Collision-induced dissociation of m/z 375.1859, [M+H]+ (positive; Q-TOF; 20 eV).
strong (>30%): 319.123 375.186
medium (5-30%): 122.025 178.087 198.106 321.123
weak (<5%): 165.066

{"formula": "C19H26N4O2S", "smiles": "Cc1nc(N2CCN(C(=O)c3cccnc3OCC(C)C)CC2)sc1C", "name": "1-(4,5-dimethyl-1,3-thiazol-2-yl)-4-[2-(2-methylpropoxy)pyridine-3-carbonyl]piperazine"}
